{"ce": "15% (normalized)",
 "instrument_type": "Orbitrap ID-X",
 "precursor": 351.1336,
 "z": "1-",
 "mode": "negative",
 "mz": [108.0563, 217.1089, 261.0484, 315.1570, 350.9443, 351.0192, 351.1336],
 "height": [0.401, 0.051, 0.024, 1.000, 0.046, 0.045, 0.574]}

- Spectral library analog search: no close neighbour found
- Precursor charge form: [M+Cl]-
- Formulas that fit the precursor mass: C15H20N6O2 (-1.8 ppm), C14H24N2O6 (+2.4 ppm), C8H25FN8S2 (+4.5 ppm), C10H23F3N6S (-4.7 ppm); 15 CHNOPSFCl formulas within 5 ppm
- Provide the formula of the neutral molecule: C15H20N6O2
- Write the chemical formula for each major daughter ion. 315.1570 C15H19N6O2-; 217.1089 C11H13N4O-; 108.0563 C5H6N3-
- Structural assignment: Cc1ncc(NC(=O)NC2CCCC2Oc2cnn(C)c2)cn1
- Structure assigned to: rac-3-[(1R,2S)-2-[(1-methyl-1H-pyrazol-4-yl)oxy]cyclopentyl]-1-(2-methylpyrimidin-5-yl)urea
